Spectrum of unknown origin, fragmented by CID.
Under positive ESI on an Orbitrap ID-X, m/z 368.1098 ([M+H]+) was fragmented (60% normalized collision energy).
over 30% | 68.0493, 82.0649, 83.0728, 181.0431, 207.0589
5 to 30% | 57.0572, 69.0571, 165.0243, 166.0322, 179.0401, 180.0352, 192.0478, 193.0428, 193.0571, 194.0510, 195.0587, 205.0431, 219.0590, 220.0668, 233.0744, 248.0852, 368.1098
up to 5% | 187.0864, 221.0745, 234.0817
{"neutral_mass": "367.1024", "precursor_ion": "C16H22N3O3S2+", "fragments": "207.0589 C10H11N2OS+, 181.0431 C8H9N2OS+, 83.0728 C5H9N+, 82.0649 C5H8N+, 68.0493 C4H6N+", "formula": "C16H21N3O3S2", "rdbe": "8", "groups": "methoxy; aniline nitrogen; sulfonamide; benzene ring; thiazole", "smiles": "COc1ccc2sc(N3CCCN(S(=O)(=O)C4CC4)CC3)nc2c1"}
